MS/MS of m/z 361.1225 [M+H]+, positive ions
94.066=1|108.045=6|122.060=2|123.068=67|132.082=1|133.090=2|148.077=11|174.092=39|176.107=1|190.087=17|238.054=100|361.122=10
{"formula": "C18H20N2O4S", "smiles": "COc1ccccc1NS(=O)(=O)c1ccc2c(c1)CC(C)N2C(C)=O", "name": "1-acetyl-N-(2-methoxyphenyl)-2-methyl-2,3-dihydro-1H-indole-5-sulfonamide", "instrument": "Bruker timsTOF Pro 2", "collision_energy": "20 eV", "ccs": "187.4"}
